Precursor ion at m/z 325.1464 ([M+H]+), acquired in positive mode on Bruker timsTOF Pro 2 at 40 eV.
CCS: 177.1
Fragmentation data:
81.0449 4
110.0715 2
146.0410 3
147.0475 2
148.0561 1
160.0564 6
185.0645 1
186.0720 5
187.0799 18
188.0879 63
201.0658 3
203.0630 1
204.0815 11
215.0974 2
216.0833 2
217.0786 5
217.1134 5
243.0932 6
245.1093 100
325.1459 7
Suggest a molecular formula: C18H17FN4O. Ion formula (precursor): C18H18FN4O+. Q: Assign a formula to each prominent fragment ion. 245.1093 C14H14FN2O+; 243.0932 C14H12FN2O+; 188.0879 C12H11FN+; 187.0799 C12H10FN+; 160.0564 C10H7FN+. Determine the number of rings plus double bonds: 12. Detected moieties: amide; benzene ring; pyridine; pyrazole; aryl fluoride. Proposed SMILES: CN(Cc1cn[nH]c1)C(=O)c1cc(C2CC2)nc2ccc(F)cc12.
